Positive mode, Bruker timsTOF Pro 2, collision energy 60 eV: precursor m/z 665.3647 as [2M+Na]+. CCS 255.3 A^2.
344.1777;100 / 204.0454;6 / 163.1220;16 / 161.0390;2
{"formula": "C17H27N3OS", "fragments": "344.1777 C17H27N3NaOS+, 204.0454 C9H11NNaOS+", "smiles": "Cc1cc(C(C)NC(=O)N2CCC(N3CCCC3)C2)c(C)s1"}
